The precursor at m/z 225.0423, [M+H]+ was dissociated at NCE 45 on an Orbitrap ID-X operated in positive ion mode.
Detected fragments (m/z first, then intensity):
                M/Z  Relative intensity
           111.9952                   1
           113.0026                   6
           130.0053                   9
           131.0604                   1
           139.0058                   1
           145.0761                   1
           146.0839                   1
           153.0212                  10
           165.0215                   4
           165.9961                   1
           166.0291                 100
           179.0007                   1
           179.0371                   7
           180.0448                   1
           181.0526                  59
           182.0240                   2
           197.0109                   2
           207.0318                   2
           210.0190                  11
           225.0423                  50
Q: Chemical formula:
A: C10H9ClN2O2
Q: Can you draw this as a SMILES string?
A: CCc1nc2ccc(Cl)cn2c1C(=O)O
